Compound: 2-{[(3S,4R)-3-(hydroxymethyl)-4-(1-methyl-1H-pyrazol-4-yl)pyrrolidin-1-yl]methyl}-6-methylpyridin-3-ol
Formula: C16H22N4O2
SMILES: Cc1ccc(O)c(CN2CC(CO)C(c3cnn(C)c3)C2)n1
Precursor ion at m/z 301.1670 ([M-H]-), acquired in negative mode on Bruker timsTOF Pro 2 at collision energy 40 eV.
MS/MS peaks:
strong (>30%): 121.053 137.072
medium (5-30%): 106.066 122.061 135.055 149.071
weak (<5%): 120.046 120.055 134.062 301.164
